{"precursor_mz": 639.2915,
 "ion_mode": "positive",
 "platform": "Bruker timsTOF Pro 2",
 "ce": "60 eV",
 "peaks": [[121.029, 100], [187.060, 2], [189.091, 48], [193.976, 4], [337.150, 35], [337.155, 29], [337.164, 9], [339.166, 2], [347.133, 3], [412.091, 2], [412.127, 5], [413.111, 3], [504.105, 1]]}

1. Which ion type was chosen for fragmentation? [2M+H]+
2. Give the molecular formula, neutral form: C17H21NO5
3. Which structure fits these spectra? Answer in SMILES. O=C(O)C1CN(C(=O)c2ccc(OC3CCCC3)cc2)CCO1
